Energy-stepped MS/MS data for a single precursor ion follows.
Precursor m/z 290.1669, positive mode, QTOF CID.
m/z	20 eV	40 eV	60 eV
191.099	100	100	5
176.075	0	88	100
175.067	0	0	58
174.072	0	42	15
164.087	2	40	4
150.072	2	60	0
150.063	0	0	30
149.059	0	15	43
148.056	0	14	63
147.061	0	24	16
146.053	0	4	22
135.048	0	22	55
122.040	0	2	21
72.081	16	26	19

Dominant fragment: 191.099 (C11H12FN2+) at low energy, 176.075 (C10H9FN2+) at high energy.
adduct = [M+H]+
fragments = 191.099 C11H12FN2+; 176.075 C10H9FN2+; 175.067 C10H8FN2+; 174.072 C11H9FN+; 164.087 C10H11FN+; 147.061 C10H8F+; 146.053 C10H7F+; 122.040 C7H5FN+
formula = C16H20FN3O
smiles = CC(C)C(Nc1ccc(F)cc1C#N)C(=O)N1CCCC1
